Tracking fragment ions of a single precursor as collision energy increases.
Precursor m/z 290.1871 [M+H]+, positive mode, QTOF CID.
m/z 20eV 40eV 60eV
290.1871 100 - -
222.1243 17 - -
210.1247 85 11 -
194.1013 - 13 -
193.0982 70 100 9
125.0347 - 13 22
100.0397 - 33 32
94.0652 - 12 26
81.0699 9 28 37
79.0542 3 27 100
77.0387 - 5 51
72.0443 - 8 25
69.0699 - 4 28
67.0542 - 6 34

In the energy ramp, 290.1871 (C16H24N3O2+) starts as the base peak and 79.0542 (C6H7+) ends as it.
FRAGMENTS: 222.1243 C11H16N3O2+, 210.1247 C10H16N3O2+, 193.0982 C10H13N2O2+, 125.0347 C5H5N2O2+, 94.0652 C6H8N+, 81.0699 C6H9+, 79.0542 C6H7+, 77.0387 C6H5+
FORMULA: C16H23N3O2
NAME: 1-{1-azaspiro[3.3]heptan-1-yl}-3-(5-cyclopentyl-1,3,4-oxadiazol-2-yl)propan-1-one
SMILES: O=C(CCc1nnc(C2CCCC2)o1)N1CCC12CCC2
